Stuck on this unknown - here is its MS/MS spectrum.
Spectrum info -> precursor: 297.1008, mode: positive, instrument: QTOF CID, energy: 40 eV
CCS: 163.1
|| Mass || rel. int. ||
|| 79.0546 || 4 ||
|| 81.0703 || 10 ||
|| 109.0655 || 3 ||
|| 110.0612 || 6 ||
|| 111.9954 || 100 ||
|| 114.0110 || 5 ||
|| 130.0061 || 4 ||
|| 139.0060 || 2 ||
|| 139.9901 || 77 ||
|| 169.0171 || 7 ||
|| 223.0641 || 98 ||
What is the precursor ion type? [M+H]+. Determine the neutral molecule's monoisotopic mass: 296.0928. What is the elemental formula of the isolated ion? C14H18ClN2O3+. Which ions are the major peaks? 223.0641 C11H12ClN2O+, 139.9901 C6H3ClNO+, 111.9954 C5H3ClN+. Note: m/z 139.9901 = C6H3ClNO+. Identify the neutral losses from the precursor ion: C3H6O2 (C3H6O2 (methyl acetate or propionic acid)) to 223.0641. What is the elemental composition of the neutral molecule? C14H17ClN2O3. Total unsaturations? 7. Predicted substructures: ester, amide, methoxy, pyridine, piperidine, aryl chloride. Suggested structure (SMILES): COC(=O)CC1CCCCN1C(=O)c1cc(Cl)ccn1.
